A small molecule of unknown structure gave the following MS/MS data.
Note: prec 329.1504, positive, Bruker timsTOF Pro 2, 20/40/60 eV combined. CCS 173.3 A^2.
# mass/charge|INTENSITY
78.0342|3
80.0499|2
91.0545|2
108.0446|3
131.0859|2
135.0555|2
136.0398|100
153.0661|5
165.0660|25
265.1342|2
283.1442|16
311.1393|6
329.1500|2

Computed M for [M+H]+: 329.1504 - 1.0073 = 328.1431
For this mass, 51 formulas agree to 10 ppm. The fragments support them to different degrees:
C11H20N8O2S +0.4 ppm, 99%
C18H20N2O4 +2.5 ppm, 100%
C13H21ClN6O2 +5.1 ppm, 99%
C12H21N6O3P +5.6 ppm, 99%
C11H17FN8O3 +7.2 ppm, 99%
Best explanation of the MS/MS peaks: C18H20N2O4 (+2.5 ppm, RDBE 10).
Interpreting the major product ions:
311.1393 C18H19N2O3+, loss of water (H2O)
283.1442 C17H19N2O2+, loss of formic acid (or H2O + CO) (CH2O2)
165.0660 C8H9N2O2+, loss of C10H12O2
153.0661 C7H9N2O2+, loss of C11H12O2
136.0398 C7H6NO2+, loss of C11H15NO2
108.0446 C6H6NO+, loss of C12H15NO3
Fragment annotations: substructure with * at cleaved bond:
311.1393 *C(=O)C(CC)(CNC(=O)c1cccn(C)c1=O)c1ccccc1
283.1442 *C(CC)(CNC(=O)c1cccn(C)c1=O)c1ccccc1
165.0660 *CNC(=O)c1cccn(C)c1=O
153.0661 *NC(=O)c1cccn(C)c1=O
Structure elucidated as CCC(CNC(=O)c1cccn(C)c1=O)(C(=O)O)c1ccccc1; its formula is C18H20N2O4.
